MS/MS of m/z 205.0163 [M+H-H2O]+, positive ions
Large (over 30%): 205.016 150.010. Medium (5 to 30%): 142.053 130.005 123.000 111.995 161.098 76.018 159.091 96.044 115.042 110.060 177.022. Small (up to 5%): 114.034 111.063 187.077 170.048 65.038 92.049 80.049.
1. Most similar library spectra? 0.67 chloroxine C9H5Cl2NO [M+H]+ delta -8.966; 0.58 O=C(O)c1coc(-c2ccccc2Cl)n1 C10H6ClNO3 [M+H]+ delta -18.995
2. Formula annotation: C10H7ClN2O2
3. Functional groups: carboxylic acid; pyridine; aryl chloride
4. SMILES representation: O=C(O)c1cccn1-c1ncccc1Cl
5. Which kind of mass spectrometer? Orbitrap ID-X
6. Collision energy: NCE 20/45/60 merged
